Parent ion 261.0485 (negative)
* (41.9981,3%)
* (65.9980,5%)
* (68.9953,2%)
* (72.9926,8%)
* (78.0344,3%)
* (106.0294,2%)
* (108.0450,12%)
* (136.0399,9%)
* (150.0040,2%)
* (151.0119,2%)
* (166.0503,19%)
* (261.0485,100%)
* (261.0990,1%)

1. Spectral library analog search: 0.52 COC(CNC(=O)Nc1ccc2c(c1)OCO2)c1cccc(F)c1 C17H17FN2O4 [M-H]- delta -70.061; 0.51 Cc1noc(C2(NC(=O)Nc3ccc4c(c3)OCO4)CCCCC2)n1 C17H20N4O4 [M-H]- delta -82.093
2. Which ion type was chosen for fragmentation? [M-H]-
3. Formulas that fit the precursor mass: C14H12FO2P (-0.5 ppm), C7H14Cl2F2N4 (-2.2 ppm), C10H9F3N2O3 (-2.9 ppm), C8H9ClF2N6 (+4.8 ppm); 18 CHNOPSFCl formulas within 5 ppm
4. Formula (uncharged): C10H9F3N2O3
5. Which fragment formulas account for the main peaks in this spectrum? 108.0450 C6H6NO-, 65.9980 C3NO-
6. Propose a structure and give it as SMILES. C12COCC1C2C(=O)Nc1cc(C(F)(F)F)no1
7. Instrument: Orbitrap ID-X
8. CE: NCE 20/45/60 merged
